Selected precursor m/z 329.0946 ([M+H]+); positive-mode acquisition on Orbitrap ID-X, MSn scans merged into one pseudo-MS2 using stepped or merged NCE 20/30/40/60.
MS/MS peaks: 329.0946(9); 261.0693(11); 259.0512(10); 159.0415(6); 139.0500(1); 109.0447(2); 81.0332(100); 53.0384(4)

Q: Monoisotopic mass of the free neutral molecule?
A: 328.0882
Q: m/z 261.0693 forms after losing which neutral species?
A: C4H4O
Q: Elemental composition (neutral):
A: C17H16N2O3S
Q: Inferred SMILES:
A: O(C)c1cccc2sc(N(Cc3ccco3)C(=O)C3CC3)nc12
